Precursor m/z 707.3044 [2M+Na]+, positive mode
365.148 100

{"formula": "C19H22N2O4", "fragments": "365.148 C19H22N2NaO4+", "instrument": "Bruker timsTOF Pro 2", "collision_energy": "stepped 20/40/60 eV", "ccs": "264.2"}
